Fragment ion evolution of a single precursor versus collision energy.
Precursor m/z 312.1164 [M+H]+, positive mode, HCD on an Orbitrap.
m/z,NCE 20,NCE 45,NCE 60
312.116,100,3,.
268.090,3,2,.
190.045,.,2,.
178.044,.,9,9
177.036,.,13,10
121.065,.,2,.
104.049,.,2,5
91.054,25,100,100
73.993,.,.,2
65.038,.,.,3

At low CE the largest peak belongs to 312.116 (C17H18N3OS+); by high CE, 91.054 (C7H7+) is largest.
FRAGMENTS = 91.054 C7H7+
FORMULA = C17H17N3OS
NAME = 2-[3-(benzylsulfanyl)-5-phenyl-4H-1,2,4-triazol-4-yl]ethanol
SMILES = OCCn1c(SCc2ccccc2)nnc1-c1ccccc1
